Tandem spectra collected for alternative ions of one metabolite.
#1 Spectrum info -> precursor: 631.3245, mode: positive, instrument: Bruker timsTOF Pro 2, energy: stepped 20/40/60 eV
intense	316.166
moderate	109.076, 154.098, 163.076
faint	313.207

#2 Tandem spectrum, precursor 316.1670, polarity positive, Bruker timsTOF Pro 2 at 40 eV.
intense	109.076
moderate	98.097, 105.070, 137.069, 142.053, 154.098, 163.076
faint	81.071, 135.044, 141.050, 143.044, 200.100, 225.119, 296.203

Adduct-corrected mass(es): 315.1586 from 631.3245 as [2M+H]+; 315.1597 from 316.1670 as [M+H]+.
Question: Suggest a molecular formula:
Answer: C17H21N3O3
Question: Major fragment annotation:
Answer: from the [M+H]+ precursor, 163.076 C10H11O2+, 154.098 C7H12N3O+, 137.069 C7H9N2O+, 109.076 C6H9N2+, 105.070 C8H9+
Question: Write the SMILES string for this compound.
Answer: Cc1n[nH]c(C)c1CC(=O)NC(C)(C)c1ccc2c(c1)OCO2
